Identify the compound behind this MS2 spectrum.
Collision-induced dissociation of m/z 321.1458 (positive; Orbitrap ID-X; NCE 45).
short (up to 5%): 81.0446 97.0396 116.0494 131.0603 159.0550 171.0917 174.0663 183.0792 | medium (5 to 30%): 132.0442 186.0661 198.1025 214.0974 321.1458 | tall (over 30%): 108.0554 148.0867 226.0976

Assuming [M+H]+, subtracting the adduct gives 321.1458 - 1.0073 = 320.1385 Da for the neutral.
24 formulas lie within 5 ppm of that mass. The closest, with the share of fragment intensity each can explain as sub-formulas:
C17H16N6O -0.1 ppm, 100%
C9H18ClFN10 -1.0 ppm, 92%
C14H17FN6O2 -3.7 ppm, 100%
C12H16F4N6 +4.0 ppm, 69%
Tie-break: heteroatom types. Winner C17H16N6O (-0.1 ppm, RDBE 13); runner-up C14H17FN6O2 needs more element kinds.
Fragment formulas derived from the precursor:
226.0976 C13H12N3O+, loss of C4H5N3
214.0974 C12H12N3O+, loss of C5H5N3
198.1025 C12H12N3+, loss of C5H5N3O
186.0661 C10H8N3O+, loss of C7H9N3
174.0663 C9H8N3O+, loss of C8H9N3
148.0867 C8H10N3+, loss of C9H7N3O
132.0442 C8H6NO+, loss of C9H11N5
108.0554 C5H6N3+, loss of C12H11N3O
Possible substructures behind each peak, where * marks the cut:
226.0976 *CC(C*)Cn1nc(-c2ccncc2)ccc1=O
186.0661 *Cn1nc(-c2ccncc2)ccc1=O
174.0663 *n1nc(-c2ccncc2)ccc1=O
148.0867 *CC1CN(c2ncccn2)C1
The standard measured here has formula C17H16N6O and structure c1ccnc(N2CC(Cn3nc(-c4ccncc4)ccc3=O)C2)n1.
